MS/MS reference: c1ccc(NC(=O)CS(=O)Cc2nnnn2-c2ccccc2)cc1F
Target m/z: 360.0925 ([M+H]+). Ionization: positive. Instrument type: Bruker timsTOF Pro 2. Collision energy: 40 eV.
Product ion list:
77.039 27 C6H5+
92.050 16
104.050 49 C7H6N+
112.056 19 C6H7FN+
117.058 100
119.061 44
131.061 82
134.007 22
136.022 19 C7H6NS+
142.012 18
147.056 21
150.036 81 C8H5FNO+
160.075 27
161.018 58
164.017 54
177.078 22
CCS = 178.6
